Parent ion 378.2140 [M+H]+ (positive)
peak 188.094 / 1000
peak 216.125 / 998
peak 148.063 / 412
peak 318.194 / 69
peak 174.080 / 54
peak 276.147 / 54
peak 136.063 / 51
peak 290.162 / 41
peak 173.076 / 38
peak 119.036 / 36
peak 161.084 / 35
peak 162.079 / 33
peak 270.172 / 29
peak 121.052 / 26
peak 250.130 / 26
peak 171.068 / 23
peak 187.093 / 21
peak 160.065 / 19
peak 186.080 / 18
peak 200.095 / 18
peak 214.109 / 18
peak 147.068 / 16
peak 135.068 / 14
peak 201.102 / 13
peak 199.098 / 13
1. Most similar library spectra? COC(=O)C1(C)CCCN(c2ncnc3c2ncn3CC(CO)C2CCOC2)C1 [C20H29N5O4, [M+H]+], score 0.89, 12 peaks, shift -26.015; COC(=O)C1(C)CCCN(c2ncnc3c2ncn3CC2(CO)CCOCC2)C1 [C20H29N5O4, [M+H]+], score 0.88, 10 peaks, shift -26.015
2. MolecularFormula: C18H27N5O4
3. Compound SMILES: COC(=O)C1(C)CCCN(c2ncnc3c2ncn3CC(C)(CO)CO)C1
4. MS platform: Bruker timsTOF Pro 2
5. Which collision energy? 60 eV
6. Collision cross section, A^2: 191.5
